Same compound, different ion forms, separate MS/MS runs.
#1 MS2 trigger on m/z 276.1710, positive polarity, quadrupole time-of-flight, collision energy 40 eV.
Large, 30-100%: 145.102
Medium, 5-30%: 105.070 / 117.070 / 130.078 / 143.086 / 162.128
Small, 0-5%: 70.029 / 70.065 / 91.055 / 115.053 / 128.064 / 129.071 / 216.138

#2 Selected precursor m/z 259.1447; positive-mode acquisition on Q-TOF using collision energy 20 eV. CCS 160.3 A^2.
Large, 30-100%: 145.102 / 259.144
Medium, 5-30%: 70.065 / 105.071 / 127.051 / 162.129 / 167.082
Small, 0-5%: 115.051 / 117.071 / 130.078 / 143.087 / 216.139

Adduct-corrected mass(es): 275.1637 from 276.1710 as [M+H]+, 275.1640 from 259.1447 as [M+H-NH3]+.
1. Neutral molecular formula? C15H21N3O2
2. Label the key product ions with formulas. from the [M+H]+ precursor, 145.102 C11H13+, 143.086 C11H11+, 130.078 C10H10+, 117.070 C9H9+, 105.070 C8H9+
3. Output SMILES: Cc1cccc(C2CCCN2C(=O)CCNC(N)=O)c1
